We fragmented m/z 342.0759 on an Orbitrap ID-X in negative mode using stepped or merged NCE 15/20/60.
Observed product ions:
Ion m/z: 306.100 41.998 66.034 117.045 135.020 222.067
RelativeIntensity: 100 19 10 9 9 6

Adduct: [M+Cl]-
Formula: C16H13N5O2
Fragments: 306.100 C16H12N5O2-; 222.067 C13H8N3O-; 66.034 C4H4N-; 41.998 CNO-
Neutral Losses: ClH (hydrogen chloride) to 306.100
Diagnostic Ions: 41.998 = cyanate
Smiles: Cc1nc(Cn2cccc2C(=O)Nc2cccc(C#N)c2)no1
